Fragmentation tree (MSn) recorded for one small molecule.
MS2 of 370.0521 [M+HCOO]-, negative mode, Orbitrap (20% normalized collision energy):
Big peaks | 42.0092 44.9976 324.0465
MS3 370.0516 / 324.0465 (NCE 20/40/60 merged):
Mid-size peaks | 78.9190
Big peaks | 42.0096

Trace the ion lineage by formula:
C13H17BrN5O3-, minus CH2O2 gives C12H15BrN5O-
Give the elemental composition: C12H16BrN5O
Give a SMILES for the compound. CCCn1nnnc1NCc1cc(Br)ccc1OC
